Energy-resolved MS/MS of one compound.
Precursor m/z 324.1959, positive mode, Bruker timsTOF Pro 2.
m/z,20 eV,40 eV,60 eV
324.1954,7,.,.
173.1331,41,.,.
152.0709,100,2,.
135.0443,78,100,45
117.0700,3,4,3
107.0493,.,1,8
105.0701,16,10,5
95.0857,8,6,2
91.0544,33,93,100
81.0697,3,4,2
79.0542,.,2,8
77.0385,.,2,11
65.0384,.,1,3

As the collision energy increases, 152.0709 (C8H10NO2+) gives way to 91.0544 (C7H7+) as the dominant ion.
{"adduct": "[M+H]+", "formula": "C21H25NO2", "smiles": "c1cccc(CC2(NCc3cccc(C(=O)O)c3)CCCCC2)c1"}
